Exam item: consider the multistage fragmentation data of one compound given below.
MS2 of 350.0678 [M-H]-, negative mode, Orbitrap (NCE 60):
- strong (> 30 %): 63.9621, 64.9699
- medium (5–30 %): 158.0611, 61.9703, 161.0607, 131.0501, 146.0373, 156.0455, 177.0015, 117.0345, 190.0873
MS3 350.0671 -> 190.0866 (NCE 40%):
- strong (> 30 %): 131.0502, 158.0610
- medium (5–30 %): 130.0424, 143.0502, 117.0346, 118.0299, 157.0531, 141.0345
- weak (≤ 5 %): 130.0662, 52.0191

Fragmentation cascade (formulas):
C14H15F3NO4S- -(C3H3F3O2S)-> C11H12NO2-
Formula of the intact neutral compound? C14H16F3NO4S. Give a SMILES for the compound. O(C)C(CNS(=O)(=O)CCC(F)(F)F)c1cc2ccccc2o1.
